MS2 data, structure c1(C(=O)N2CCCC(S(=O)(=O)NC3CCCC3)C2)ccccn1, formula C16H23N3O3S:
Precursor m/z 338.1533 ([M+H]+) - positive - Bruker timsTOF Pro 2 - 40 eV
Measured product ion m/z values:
78.0338|100%[C5H4N+] 80.0494|4%[C5H6N+] 106.0291|86%[C6H4NO+] 110.0603|5%[C6H8NO+] 135.0559|22%[C7H7N2O+] 189.1027|59%[C11H13N2O+] 270.0903|2%[C11H16N3O3S+]
Ion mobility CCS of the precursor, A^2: 176.1
